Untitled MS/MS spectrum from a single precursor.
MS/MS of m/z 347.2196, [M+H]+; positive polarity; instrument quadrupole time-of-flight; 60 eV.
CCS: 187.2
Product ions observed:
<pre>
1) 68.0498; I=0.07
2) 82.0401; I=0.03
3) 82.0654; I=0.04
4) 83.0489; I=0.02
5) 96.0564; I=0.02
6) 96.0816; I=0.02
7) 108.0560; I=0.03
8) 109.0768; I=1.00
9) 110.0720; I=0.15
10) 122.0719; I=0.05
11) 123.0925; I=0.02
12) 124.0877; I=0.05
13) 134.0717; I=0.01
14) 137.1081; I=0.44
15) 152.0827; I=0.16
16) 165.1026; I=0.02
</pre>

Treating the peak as [M+H]+ leaves a neutral of 347.2196 - 1.0073 = 346.2123 Da.
Accurate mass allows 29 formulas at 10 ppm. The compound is C17H26N6O2 (+1.7 ppm, 8 rings plus double bonds).
With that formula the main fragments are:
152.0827 C7H10N3O+, loss of C10H17N3O
137.1081 C8H13N2+, loss of C9H14N4O2
110.0720 C5H8N3+, loss of C12H19N3O2
109.0768 C6H9N2+, loss of C11H18N4O2
68.0498 C4H6N+, loss of C13H21N5O2
Q: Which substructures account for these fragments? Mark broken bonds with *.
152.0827 *CC1OCCC1c1ncn[nH]1
137.1081 *Cc1c(C)nn(CC)c1C
110.0720 *CCC(*)c1ncn[nH]1
Identified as CCn1nc(C)c(CC(=O)N(C)CC2OCCC2c2ncn[nH]2)c1C (molecular formula C17H26N6O2).
Heads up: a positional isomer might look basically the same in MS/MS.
